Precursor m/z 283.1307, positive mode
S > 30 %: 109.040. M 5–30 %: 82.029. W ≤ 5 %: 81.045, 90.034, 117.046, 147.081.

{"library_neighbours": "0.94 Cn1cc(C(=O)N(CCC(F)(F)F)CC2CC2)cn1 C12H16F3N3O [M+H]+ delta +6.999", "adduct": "[M+H]+", "neutral_mass": "282.1229", "formula": "C14H14N6O", "groups": "amide, benzene ring, pyrazole", "smiles": "Cc1nc(-c2cccc(NC(=O)c3cnn(C)c3)c2)n[nH]1", "instrument": "Bruker timsTOF Pro 2", "collision_energy": "60 eV", "ccs": "173.1"}
